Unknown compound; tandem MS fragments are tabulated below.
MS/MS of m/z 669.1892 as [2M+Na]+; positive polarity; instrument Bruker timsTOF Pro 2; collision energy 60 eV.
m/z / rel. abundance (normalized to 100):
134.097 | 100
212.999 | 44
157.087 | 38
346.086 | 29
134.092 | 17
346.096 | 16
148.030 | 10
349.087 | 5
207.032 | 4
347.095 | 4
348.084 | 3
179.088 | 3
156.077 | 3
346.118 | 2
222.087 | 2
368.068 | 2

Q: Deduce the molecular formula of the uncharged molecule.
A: C16H18FNO3S
Q: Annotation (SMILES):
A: Fc1cc(OC)ccc1S(=O)(=O)Nc1c(C)cc(C)cc1C
